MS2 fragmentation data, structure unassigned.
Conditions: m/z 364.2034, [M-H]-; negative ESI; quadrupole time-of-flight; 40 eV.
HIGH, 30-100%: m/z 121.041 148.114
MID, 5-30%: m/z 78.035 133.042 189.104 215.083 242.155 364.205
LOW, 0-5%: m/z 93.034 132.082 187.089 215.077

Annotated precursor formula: C22H26N3O2-. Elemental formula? C22H27N3O2. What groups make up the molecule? amide; benzene ring; pyridine; piperidine. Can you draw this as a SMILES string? CC(C)(C)c1ccc(NC(=O)C2CCN(C(=O)c3ccccn3)CC2)cc1.
